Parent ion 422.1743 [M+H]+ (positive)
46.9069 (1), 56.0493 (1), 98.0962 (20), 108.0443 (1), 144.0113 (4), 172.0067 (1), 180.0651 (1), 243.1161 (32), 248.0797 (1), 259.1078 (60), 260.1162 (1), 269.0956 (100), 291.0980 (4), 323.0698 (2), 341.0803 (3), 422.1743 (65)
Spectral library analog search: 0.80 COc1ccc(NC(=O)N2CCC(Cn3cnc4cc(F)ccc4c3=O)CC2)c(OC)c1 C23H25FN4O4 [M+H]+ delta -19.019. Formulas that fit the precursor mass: C20H27N3O5S (-0.3 ppm), C16H23F4N7S (-0.4 ppm), C20H24F5NO3 (-1.5 ppm); 75 CHNOPSFCl formulas within 5 ppm. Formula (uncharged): C20H27N3O5S. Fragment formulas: 269.0956 C12H17N2O3S+; 259.1078 C14H15N2O3+; 243.1161 C11H19N2O2S+; 144.0113 C5H6NO2S+; 98.0962 C6H12N+. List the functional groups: amide, methoxy, sulfonamide, benzene ring, piperidine. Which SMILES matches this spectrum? COc1ccc(OC)c(NC(=O)c2cc(S(=O)(=O)N3CCCC(C)C3)cn2C)c1. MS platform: Orbitrap ID-X. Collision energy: 20% (normalized).
